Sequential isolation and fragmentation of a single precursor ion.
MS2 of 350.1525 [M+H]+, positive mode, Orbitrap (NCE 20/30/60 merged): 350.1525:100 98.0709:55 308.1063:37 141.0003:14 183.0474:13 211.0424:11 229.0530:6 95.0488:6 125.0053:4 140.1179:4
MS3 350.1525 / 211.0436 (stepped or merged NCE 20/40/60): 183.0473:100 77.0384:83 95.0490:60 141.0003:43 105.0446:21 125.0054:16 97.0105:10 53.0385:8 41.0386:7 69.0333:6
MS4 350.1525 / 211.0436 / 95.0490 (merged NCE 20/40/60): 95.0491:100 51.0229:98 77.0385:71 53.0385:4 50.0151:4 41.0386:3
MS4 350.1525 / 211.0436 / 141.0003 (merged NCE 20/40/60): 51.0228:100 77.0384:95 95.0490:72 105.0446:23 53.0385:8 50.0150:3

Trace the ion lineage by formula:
C17H24N3O3S+, minus C7H13N3 gives C10H11O3S+, minus C4H6O gives C6H5O2S+
Formula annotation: C17H23N3O3S. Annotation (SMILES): c1ccc(S(=O)(=O)CCCC(=O)Nc2cc(C)nn2C(C)C)cc1.
